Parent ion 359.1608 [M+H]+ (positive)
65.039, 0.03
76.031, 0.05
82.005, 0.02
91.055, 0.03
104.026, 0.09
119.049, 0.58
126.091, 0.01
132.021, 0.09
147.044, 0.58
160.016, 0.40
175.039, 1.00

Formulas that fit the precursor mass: C19H22N2O5 (+1.8 ppm), C18H27ClO5 (-3.3 ppm), C14H23ClF4N4 (-3.4 ppm); 76 CHNOPSFCl formulas within 10 ppm
Formula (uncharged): C19H22N2O5
Calculated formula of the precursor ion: C19H23N2O5+
Note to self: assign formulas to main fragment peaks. 175.039 C10H7O3+; 147.044 C9H7O2+; 132.021 C8H4O2+; 119.049 C8H7O+; 104.026 C7H4O+; 76.031 C6H4+
Annotated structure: CNC(=O)C12CCOCC1CN(C(=O)c1coc3ccc(OC)cc13)C2
Which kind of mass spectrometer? Bruker timsTOF Pro 2
Which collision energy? 60 eV
CCS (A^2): 184.3
